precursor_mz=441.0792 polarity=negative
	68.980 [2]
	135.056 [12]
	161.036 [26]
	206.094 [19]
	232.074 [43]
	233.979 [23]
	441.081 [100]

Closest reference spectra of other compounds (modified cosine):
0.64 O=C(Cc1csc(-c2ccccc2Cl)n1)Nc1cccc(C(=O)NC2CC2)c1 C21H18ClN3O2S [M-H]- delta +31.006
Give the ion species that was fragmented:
[M-H]-
Neutral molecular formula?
C21H19ClN4O3S
Exercise: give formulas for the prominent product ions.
233.979 C11H5ClNOS-; 206.094 C10H12N3O2-; 161.036 C8H5N2O2-
Which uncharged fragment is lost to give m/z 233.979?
C10H13N3O2
SMILES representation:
NC(=O)CCNC(=O)c1cccc(NC(=O)Cc2csc(-c3ccccc3Cl)n2)c1
MS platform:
Bruker timsTOF Pro 2
Energy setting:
20/40/60 eV combined
Collision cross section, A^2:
210.8
